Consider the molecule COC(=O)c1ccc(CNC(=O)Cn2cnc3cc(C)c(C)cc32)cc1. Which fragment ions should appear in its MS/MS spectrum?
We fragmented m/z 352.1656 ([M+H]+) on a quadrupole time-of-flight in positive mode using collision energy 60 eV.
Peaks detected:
peak | MZ | Height | ion
1 | 77.039 | 12 | C6H5+
2 | 90.047 | 4 | C7H6+
3 | 91.055 | 16 | C7H7+
4 | 103.054 | 4 | C8H7+
5 | 105.070 | 5 | C8H9+
6 | 118.041 | 5 | 
7 | 120.081 | 6 | C8H10N+
8 | 121.065 | 91 | C8H9O+
9 | 131.061 | 11 | C8H7N2+
10 | 132.069 | 19 | C8H8N2+
11 | 132.081 | 6 | C9H10N+
12 | 144.069 | 5 | C9H8N2+
13 | 145.076 | 14 | C9H9N2+
14 | 147.092 | 100 | C9H11N2+
15 | 149.060 | 29 | C9H9O2+
16 | 159.092 | 84 | C10H11N2+
CCS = 187.7
